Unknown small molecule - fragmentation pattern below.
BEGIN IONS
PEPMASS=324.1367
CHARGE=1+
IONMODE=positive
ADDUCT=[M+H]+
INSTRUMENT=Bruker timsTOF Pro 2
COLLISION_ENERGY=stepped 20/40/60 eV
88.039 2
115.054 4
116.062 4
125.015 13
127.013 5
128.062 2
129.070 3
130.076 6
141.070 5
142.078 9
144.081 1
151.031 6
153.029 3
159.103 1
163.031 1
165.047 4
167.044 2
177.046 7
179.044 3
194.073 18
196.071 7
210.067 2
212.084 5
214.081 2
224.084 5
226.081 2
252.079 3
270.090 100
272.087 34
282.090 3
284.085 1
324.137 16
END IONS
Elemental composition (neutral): C17H22ClNO3
Structural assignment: C1(COCC(=O)N2CC(CO)C(c3ccc(Cl)cc3)C2)CC1
